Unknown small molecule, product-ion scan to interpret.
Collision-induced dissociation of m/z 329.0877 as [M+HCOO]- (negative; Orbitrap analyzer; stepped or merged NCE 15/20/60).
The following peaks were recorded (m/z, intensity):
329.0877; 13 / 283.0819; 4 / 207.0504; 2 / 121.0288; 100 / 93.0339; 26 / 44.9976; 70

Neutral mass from [M+HCOO]-: 329.0877 - 44.9982 = 284.0895 Da.
Accurate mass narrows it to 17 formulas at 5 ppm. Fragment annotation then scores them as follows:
C13H16O7 -0.4 ppm, 100%
C9H12F4N4O2 -0.5 ppm, 100%
C14H15ClF2N2 +1.1 ppm, 100%
C10H8N10O +4.4 ppm, 100%
Parsimony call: C13H16O7 (-0.4 ppm, RDBE 6) beats C10H8N10O, which covers the fragments equally but needs more heteroatom kinds.
Identify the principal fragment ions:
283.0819 C13H15O7-, loss of formic acid from the adduct (CH2O2)
121.0288 C7H5O2-, loss of C7H12O7
93.0339 C6H5O-, loss of C8H12O8
44.9976 CHO2-, loss of C13H16O7
Substructures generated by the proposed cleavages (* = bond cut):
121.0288 *Oc1ccccc1C=O
93.0339 *Oc1ccccc1*
Compound: Helicin. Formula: C13H16O7. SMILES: O=Cc1ccccc1OC1OC(CO)C(O)C(O)C1O.
State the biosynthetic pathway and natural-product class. Shikimates and Phenylpropanoids / Phenolic acids (C6-C1)
